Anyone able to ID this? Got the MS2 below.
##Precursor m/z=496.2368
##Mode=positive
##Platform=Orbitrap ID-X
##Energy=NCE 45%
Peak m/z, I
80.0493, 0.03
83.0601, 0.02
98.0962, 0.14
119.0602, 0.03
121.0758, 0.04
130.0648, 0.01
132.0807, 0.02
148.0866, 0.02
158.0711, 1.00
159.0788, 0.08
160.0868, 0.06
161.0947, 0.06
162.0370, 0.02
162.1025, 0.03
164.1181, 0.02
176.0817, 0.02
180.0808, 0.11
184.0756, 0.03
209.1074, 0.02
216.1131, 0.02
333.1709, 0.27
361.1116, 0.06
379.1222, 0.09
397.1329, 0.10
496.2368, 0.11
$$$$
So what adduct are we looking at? [M+H]+
Identify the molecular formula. C26H33N5O3S
Annotation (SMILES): CC1CCN(S(=O)(=O)c2ccc3c(ccn3CCC(=O)N3CCN(c4ccccn4)CC3)c2)CC1
Known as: 3-{5-[(4-METHYLPIPERIDIN-1-YL)SULFONYL]-1H-INDOL-1-YL}-1-[4-(PYRIDIN-2-YL)PIPERAZIN-1-YL]PROPAN-1-ONE
